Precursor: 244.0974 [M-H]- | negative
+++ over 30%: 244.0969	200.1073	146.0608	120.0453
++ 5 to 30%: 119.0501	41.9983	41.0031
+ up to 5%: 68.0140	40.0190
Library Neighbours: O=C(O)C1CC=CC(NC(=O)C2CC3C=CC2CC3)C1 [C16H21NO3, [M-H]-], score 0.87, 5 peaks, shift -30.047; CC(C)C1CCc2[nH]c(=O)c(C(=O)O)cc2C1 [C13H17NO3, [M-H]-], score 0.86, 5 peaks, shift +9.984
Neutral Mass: 245.1052
Formula: C14H15NO3
Fragments: 200.1073 C13H14NO-, 146.0608 C9H8NO-, 120.0453 C7H6NO-, 41.9983 CNO-, 41.0031 C2HO-
Diagnostic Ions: 41.9983 = cyanate
Smiles: O=C(O)c1cccc(C(=O)NC2CC=CCC2)c1
Instrument: Orbitrap ID-X, MSn scans merged into one pseudo-MS2
Collision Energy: merged NCE 20/30/40/60
